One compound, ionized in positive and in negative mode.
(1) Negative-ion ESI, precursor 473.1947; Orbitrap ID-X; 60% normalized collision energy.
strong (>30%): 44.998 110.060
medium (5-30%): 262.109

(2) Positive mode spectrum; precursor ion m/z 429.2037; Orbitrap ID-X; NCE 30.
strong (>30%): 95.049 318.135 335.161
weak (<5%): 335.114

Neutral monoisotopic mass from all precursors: 428.1965 from 473.1947 as [M+HCOO]-, 428.1964 from 429.2037 as [M+H]+.
Q: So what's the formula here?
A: C24H24N6O2
Q: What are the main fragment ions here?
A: from the [M+H]+ precursor, 335.161 C18H19N6O+; 318.135 C18H16N5O+; 95.049 C6H7O+
Q: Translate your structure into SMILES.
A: Cc1ccc(CNC(=O)CCc2nnc3c4cc(-c5ccc(C)c(C)c5)nn4ccn23)o1
